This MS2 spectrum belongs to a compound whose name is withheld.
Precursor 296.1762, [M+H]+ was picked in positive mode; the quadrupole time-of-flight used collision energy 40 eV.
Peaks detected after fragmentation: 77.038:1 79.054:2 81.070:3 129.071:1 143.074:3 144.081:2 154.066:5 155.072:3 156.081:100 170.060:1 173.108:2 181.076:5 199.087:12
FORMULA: C18H21N3O
SMILES: C12CC1C(C(=O)NCCc1ccc3ncccc3c1)CC2N
